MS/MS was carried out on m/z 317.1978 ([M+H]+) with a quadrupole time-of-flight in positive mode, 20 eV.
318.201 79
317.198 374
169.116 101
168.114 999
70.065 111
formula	C17H24N4O2
fragments	168.114 C8H14N3O+, 70.065 C4H8N+
smiles	CCc1cccc(NC(=O)CN2CCC3C(C2)NC(=O)N3C)c1
